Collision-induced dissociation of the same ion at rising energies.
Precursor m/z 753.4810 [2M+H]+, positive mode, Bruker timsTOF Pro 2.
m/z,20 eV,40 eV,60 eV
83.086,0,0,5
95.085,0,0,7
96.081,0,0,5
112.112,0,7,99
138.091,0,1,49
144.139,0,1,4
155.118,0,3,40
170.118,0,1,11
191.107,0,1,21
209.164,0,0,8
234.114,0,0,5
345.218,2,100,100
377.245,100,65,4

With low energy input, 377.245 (C21H33N2O4+) is the prominent product ion; with high energy input, 345.218 (C20H29N2O3+) is.
{"fragments": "377.245 C21H33N2O4+, 345.218 C20H29N2O3+, 191.107 C12H15O2+, 170.118 C9H16NO2+, 155.118 C8H15N2O+, 138.091 C8H12NO+, 112.112 C7H14N+", "formula": "C21H32N2O4", "smiles": "c12ccc(C(C)(C)CNC(=O)N3CCCC(C)(OC)CC3)cc1OCCO2"}
